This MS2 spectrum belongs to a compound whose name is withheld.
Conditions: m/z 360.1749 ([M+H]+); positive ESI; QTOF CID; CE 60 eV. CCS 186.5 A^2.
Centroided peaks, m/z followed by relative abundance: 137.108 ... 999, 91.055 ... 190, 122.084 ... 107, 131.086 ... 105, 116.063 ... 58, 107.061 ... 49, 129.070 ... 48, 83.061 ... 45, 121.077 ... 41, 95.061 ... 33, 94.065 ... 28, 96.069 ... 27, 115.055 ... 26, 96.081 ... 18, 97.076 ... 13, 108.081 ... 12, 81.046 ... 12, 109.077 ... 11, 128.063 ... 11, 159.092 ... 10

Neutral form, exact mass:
359.1667
Diagnostic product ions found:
91.055 = benzyl/tropylium
Give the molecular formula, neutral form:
C19H25N3O2S
Structural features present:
sulfonamide; benzene ring; imidazole
Candidate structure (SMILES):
Cn1ccnc1C1N(S(=O)(=O)c2ccc3c(c2)CCCC3)CC1(C)C
Which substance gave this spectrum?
2-[3,3-dimethyl-1-(5,6,7,8-tetrahydronaphthalene-2-sulfonyl)azetidin-2-yl]-1-methyl-1H-imidazole
